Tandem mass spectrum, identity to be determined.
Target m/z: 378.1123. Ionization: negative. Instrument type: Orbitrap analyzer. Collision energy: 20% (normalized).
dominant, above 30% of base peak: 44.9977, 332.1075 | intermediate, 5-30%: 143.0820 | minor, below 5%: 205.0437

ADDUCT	[M+HCOO]-
FORMULA	C16H19N3O3S
GROUPS	amide, alcohol, benzene ring, piperidine, thiazole
SMILES	NC(=O)C1(O)CCN(C(=O)CCc2nc3ccccc3s2)CC1
